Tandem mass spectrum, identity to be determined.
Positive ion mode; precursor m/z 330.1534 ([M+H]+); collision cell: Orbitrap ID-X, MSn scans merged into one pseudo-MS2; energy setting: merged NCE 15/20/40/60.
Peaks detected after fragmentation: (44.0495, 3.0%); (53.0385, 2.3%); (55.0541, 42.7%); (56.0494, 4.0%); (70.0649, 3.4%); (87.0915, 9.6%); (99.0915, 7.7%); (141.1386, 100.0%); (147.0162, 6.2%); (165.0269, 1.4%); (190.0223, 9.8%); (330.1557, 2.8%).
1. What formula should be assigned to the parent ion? C14H19F3N5O+
2. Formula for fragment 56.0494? C3H6N+
3. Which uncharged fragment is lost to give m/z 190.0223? C8H16N2
4. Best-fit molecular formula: C14H18F3N5O
5. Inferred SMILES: O=C(Nc1cc(C(F)(F)F)ncn1)N1CCN(C2CCC2)CC1
